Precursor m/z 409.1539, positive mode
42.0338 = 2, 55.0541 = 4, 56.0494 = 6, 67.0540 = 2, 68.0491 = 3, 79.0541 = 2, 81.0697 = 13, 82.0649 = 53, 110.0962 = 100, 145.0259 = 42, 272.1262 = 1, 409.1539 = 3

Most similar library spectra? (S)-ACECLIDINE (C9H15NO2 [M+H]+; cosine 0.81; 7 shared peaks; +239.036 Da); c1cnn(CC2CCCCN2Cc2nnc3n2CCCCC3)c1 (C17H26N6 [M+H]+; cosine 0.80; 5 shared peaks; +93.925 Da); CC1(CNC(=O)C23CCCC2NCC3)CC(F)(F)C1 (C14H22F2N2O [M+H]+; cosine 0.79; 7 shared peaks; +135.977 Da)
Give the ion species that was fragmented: [M+H]+
Candidate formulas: C14H20F4N8S (-0.4 ppm), C21H20F4N2O2 (+1.3 ppm), C20H25ClF4O2 (-3.2 ppm), C20H26Cl2N4O (-4.3 ppm); 86 CHNOPSFCl formulas within 5 ppm
Suggest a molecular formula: C21H20F4N2O2
Connectivity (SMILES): O=C(OC1CN2CCC1CC2)N(Cc1cc(F)c(F)c(F)c1)c1cccc(F)c1
Structure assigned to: Tarafenacin
MS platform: Orbitrap ID-X
CE: NCE 45%
